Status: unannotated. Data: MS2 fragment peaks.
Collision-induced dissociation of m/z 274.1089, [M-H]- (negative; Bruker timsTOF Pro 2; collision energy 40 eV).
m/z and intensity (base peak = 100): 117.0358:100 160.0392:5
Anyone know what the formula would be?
C15H17NO4
Give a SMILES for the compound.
CCC(C)(CC(=O)O)NC(=O)c1coc2ccccc12
Which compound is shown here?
3-[(1-benzofuran-3-yl)formamido]-3-methylpentanoic acid
